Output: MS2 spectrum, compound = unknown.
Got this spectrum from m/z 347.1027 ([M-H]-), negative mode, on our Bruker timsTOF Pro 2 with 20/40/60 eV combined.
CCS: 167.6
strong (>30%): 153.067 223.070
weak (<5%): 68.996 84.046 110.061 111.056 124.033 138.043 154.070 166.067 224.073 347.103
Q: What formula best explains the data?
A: C15H16F4N2O3
Q: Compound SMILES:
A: CC(C)(NC(=O)C(F)(F)F)C(=O)N1CCOc2cccc(F)c2C1
